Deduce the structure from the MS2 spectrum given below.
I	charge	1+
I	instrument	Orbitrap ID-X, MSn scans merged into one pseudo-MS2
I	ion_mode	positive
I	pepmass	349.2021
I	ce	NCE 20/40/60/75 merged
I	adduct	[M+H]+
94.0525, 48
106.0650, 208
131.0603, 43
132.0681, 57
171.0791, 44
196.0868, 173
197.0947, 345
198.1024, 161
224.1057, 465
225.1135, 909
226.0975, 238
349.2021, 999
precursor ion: C21H25N4O+
formula: C21H24N4O
smiles: Cc1ccn2cc(-c3ccc(NC(=O)CCC4CCCC4)cc3)nc2n1
name: 3-CYCLOPENTYL-N-(4-{7-METHYLIMIDAZO[1,2-A]PYRIMIDIN-2-YL}PHENYL)PROPANAMIDE
